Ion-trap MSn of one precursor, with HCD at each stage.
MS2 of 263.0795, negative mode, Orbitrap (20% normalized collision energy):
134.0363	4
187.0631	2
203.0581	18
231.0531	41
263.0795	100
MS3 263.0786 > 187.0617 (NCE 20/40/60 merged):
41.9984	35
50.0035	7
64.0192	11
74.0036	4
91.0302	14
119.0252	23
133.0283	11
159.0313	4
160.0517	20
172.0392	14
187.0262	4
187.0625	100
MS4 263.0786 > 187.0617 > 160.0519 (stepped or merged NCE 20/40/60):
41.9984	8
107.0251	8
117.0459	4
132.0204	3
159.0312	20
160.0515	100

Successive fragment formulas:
C11H11N4O4- -(C2H4O3)-> C9H7N4O- -(CHN)-> C8H6N3O-
1. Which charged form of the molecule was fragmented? [M-H]-
2. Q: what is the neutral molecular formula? C11H12N4O4
3. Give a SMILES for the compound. C(C)(NC(=O)c1ccc2[nH]c(=O)[nH]c2n1)C(=O)OC
